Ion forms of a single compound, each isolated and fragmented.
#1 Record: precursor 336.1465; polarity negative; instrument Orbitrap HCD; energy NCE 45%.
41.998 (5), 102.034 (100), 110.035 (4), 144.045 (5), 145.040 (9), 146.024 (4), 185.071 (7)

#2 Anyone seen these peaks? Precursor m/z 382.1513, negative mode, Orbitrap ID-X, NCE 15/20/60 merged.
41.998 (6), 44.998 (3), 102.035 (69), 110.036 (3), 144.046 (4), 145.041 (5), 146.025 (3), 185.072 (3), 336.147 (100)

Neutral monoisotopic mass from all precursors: 337.1538 from 336.1465 as [M-H]-; 337.1531 from 382.1513 as [M+HCOO]-.
1. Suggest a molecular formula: C18H19N5O2
2. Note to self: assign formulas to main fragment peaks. from the [M-H]- precursor, 41.998 CNO-
3. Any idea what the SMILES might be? c1(OCC)nccnc1N1CCC(NC(=O)c2ccc(C#N)cc2)C1
4. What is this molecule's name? 4-CYANO-N-[1-(3-ETHOXYPYRAZIN-2-YL)PYRROLIDIN-3-YL]BENZAMIDE
